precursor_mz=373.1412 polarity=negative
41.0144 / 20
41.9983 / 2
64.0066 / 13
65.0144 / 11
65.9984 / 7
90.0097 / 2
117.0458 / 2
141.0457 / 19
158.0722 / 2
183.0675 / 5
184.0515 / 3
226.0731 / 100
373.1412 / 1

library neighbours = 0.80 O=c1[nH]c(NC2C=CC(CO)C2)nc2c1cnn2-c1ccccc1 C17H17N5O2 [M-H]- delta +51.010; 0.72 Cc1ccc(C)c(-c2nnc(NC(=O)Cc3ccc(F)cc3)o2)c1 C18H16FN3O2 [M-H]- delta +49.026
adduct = [M-H]-
candidate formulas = C14H25F3N2O4S (-0.6 ppm), C20H18N6O2 (-1.7 ppm), C11H20FN10O2P (-2.0 ppm), C18H27ClO6 (-3.0 ppm), C11H27ClN6O4S (-4.9 ppm); 54 CHNOPSFCl formulas within 5 ppm
formula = C20H18N6O2
fragments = 226.0731 C11H8N5O-; 183.0675 C10H7N4-; 65.9984 C3NO-; 65.0144 C3HN2-
smiles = NC(=O)CC(Nc1nc2c(cnn2-c2ccccc2)c(=O)[nH]1)c1ccccc1
instrument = Orbitrap ID-X, MSn scans merged into one pseudo-MS2
collision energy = merged NCE 20/30/40/60
